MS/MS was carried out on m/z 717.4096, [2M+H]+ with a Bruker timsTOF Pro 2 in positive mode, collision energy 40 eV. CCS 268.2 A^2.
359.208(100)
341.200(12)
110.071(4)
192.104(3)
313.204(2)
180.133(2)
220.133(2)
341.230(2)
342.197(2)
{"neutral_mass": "358.2005", "formula": "C19H26N4O3", "precursor_ion": "C38H53N8O6+", "rdbe": "9", "groups": "amide, alcohol, benzene ring", "smiles": "Cc1cccc(C)c1OCC(=O)NCC1CC(c2nncn2C)CC1O"}
